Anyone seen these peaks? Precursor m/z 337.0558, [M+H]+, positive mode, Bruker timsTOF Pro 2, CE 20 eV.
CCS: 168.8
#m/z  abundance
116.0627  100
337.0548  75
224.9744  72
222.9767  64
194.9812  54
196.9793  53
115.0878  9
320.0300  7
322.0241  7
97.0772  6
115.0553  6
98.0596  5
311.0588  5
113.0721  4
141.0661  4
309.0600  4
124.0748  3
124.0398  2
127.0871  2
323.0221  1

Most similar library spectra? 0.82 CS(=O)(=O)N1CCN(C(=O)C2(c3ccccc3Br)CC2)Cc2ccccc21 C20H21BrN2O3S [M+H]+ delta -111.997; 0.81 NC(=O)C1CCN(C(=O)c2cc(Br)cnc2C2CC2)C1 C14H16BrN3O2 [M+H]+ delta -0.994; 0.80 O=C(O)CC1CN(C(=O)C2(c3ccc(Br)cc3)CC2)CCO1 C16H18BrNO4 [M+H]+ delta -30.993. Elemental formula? C15H17BrN2O2. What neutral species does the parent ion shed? H3N (ammonia) to 320.0300. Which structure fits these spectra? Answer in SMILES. c1(C2(C(=O)N3CCC(C(N)=O)C3)CC2)cccc(Br)c1.
